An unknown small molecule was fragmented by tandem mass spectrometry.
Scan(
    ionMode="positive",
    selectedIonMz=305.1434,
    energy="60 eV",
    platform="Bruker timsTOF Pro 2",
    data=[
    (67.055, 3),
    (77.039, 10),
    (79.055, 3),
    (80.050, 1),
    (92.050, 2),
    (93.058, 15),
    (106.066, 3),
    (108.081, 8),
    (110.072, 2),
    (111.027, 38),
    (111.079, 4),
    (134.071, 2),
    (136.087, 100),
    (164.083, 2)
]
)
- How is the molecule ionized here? [M+H]+
- Anyone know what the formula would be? C15H20N4OS
- Proposed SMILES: N(C)(Cc1sccc1C)C(=O)C1CCc2nnn(C)c2C1
